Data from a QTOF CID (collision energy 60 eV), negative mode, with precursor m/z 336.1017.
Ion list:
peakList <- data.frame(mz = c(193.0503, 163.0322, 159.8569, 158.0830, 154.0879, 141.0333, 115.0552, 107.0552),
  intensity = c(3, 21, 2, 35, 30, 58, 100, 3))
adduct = [M-H]-
candidate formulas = C17H20ClNO4 (+2.6 ppm), C15H25ClFNS2 (-3.3 ppm), C10H22F2NO7P (-3.6 ppm); 66 CHNOPSFCl formulas within 10 ppm
formula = C17H20ClNO4
fragments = 163.0322 C10H8Cl-; 158.0830 C7H12NO3-; 154.0879 C8H12NO2-; 115.0552 C9H7-
smiles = O=C(O)CN(C(=O)C1CC1c1ccccc1Cl)C1CCOCC1
